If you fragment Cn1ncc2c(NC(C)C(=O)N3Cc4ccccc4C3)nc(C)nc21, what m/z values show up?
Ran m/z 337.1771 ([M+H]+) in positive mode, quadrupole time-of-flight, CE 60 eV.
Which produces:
strong (>30%): 123.0672 147.0672 [C7H7N4+] 149.0827 [C7H9N4+] 163.0982 190.1092 [C9H12N5+]
medium (5-30%): 91.0550 [C7H7+] 105.0704 [C8H9+] 106.0408 118.0658 [C8H8N+] 120.0560 122.0719 132.0530
